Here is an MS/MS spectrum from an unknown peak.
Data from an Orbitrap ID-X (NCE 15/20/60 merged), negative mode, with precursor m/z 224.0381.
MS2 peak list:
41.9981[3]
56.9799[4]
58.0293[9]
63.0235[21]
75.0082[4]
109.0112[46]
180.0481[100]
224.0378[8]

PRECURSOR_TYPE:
[M-H]-
Based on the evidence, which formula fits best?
C10H11NO3S
Canonical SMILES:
CC(=O)N1CCc2sc(C(=O)O)cc2C1
Identity:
5-acetyl-4H,5H,6H,7H-thieno[3,2-c]pyridine-2-carboxylic acid
